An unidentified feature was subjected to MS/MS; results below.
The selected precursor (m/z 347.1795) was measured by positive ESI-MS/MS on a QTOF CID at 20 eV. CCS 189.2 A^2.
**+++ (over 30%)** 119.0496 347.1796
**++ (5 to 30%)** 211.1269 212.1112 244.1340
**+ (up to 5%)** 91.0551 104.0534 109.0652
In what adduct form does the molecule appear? [M+H]+. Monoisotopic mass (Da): 346.1715. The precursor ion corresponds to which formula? C19H27N2O2S+. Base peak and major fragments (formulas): 244.1340 C15H18NO2+, 212.1112 C11H18NOS+, 211.1269 C11H19N2S+, 119.0496 C8H7O+, 104.0534 C4H10NS+. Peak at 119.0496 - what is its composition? C8H7O+. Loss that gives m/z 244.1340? C4H9NS. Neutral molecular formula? C19H26N2O2S. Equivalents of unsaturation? 8. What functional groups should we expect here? amide, thioether, benzene ring. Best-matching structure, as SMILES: Cc1ccc(C(=O)NC2CCC(C(=O)N3CCSCC3)CC2)cc1. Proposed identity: 4-methyl-N-[4-(thiomorpholine-4-carbonyl)cyclohexyl]benzamide.
